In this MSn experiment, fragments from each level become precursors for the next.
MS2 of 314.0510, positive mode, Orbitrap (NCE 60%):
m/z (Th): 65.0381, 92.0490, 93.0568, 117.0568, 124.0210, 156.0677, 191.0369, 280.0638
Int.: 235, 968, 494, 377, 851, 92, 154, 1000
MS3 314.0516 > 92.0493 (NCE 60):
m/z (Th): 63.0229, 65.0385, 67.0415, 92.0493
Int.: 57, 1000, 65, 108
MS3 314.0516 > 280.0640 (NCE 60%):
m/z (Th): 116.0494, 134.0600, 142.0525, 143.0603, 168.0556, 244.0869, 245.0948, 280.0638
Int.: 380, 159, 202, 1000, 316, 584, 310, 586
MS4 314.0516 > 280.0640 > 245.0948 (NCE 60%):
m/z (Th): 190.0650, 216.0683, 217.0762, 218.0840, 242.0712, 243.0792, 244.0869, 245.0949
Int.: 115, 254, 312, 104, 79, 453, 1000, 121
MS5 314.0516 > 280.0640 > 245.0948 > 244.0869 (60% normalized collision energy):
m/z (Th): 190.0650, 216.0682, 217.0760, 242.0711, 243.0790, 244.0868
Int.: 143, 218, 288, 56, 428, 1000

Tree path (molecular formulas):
C16H13ClN3S+ -(C10H7ClN2S)-> C6H6N+
C16H13ClN3S+ -(H2S)-> C16H11ClN3+ -(Cl)-> C16H11N3+ -(H)-> C16H10N3+
Adduct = [M+H]+
Formula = C16H12ClN3S
Smiles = Clc1ccc(-c2ccc(SCc3cccnc3)nn2)cc1
